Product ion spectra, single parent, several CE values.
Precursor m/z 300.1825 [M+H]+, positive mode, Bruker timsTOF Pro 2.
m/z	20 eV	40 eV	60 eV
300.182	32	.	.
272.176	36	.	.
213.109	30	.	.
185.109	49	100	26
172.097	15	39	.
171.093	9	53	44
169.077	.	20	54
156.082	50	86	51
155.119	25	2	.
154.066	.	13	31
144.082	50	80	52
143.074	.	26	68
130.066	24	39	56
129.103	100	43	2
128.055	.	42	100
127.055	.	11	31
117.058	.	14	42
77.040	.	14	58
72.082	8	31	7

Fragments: 171.093 C11H11N2+, 169.077 C11H9N2+, 155.119 C8H15N2O+, 129.103 C6H13N2O+, 77.040 C6H5+, 72.082 C4H10N+
Formula: C16H21N5O
Smiles: N(C(=O)CN1CCc2c(nnn2-c2ccccc2)C1)C(C)C
